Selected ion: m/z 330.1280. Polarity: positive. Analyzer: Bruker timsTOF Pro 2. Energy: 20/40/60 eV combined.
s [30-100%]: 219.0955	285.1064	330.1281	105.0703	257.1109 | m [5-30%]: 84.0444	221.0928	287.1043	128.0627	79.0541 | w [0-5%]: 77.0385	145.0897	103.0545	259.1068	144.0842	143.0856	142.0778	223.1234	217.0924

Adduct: [M+H]+
Formula: C17H19N3O2S
Fragments: 285.1064 C16H17N2OS+; 257.1109 C15H17N2S+; 219.0955 C12H15N2S+; 105.0703 C8H9+; 103.0545 C8H7+; 84.0444 C4H6NO+; 79.0541 C6H7+; 77.0385 C6H5+
Neutral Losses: CH3NO (formamide (or NH3 + CO)) to 285.1064
Smiles: Cc1ccc(Cc2sc(NC(=O)C3CCC(=O)N3)nc2C)cc1
Name: (2R)-N-{4-methyl-5-[(4-methylphenyl)methyl]-1,3-thiazol-2-yl}-5-oxopyrrolidine-2-carboxamide
